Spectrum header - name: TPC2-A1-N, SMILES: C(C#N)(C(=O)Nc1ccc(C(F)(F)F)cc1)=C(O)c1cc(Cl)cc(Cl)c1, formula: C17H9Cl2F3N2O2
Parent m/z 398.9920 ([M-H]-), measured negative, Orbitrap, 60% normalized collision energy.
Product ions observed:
| m/z | rel. int. | ion |
|---|---|---|
| 65.9980 | 100 | C3NO- |
| 169.9564 | 46 |  |
| 211.9666 | 44 | C9H4Cl2NO- |
| 160.0374 | 5 | C7H5F3N- |
| 144.9612 | 3 | C6H3Cl2- |
